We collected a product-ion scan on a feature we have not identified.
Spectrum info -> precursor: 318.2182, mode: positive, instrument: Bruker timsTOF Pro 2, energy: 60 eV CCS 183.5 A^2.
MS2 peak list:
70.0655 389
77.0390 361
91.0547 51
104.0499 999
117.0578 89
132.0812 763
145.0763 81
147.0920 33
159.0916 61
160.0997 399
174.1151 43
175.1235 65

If [M+H]+ is correct, the neutral compound is 318.2182 - 1.0073 = 317.2109 Da.
Mass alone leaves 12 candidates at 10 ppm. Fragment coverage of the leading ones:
C11H27N9S -0.3 ppm, 24%
C18H27N3O2 +1.9 ppm, 100%
C11H24FN9O +6.7 ppm, 40%
C13H25F2N7 -9.5 ppm, 40%
C18H27N3O2 was retained as the molecular formula: +1.9 ppm, RDBE 7, best fragment agreement.
Breaking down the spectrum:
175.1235 C11H15N2+, loss of C7H13NO2
160.0997 C10H12N2+, loss of C8H16NO2
159.0916 C10H11N2+, loss of C8H17NO2
145.0763 C9H9N2+, loss of C9H19NO2
132.0812 C9H10N+, loss of C9H18N2O2
117.0578 C8H7N+, loss of C10H21N2O2
104.0499 C7H6N+, loss of C11H22N2O2
77.0390 C6H5+, loss of C12H23N3O2; phenyl
70.0655 C4H8N+, loss of C14H20N2O2
Bond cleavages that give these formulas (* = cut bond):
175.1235 *CN1CCN(c2ccccc2)CC1
160.0997 *N1CCN(c2ccccc2)CC1
159.0916 *N1CCN(c2ccccc2)CC1
77.0390 *c1ccccc1
Solution: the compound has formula C18H27N3O2 and SMILES N1(CCC(=O)NCC2CCOC2)CCN(c2ccccc2)CC1.
